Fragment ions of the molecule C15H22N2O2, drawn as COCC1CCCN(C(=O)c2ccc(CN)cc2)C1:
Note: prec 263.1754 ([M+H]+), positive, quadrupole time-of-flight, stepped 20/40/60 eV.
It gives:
+++, > 30 % at m/z 89.039,134.060.
++, 5–30 % at m/z 77.039,79.054,105.034,106.065,116.050,263.176.
+, ≤ 5 % at m/z 91.054.
Ion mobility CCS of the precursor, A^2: 161.0
